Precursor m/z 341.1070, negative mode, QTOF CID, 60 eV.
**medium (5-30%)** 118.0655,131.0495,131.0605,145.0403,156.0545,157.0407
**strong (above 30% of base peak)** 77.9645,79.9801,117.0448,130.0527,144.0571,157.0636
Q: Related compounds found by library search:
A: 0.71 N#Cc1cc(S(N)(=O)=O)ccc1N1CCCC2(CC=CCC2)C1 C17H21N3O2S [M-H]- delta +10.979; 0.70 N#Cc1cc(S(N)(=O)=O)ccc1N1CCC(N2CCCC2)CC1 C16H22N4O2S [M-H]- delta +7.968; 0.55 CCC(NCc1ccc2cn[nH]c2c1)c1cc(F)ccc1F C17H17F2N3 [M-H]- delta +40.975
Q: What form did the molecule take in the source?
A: [M-H]-
Q: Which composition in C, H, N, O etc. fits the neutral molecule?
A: C17H18N4O2S
Q: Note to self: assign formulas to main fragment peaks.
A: 130.0527 C8H6N2-, 117.0448 C7H5N2-, 77.9645 NO2S-
Q: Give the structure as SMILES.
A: O=S(N)(=O)c1ccc(N2CCN(c3ccccc3)CC2)c(C#N)c1
Q: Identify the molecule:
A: 3-cyano-4-(4-phenylpiperazin-1-yl)benzene-1-sulfonamide
